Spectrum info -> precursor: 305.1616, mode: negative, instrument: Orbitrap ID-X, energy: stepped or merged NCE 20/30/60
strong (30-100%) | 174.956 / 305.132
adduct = [M-H]-
candidate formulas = C15H22N4O3 (-1.0 ppm), C10H22F4N4O2 (+3.2 ppm), C12H23FN4O4 (-4.8 ppm); 9 CHNOPSFCl formulas within 5 ppm
formula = C15H22N4O3
rdbe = 7
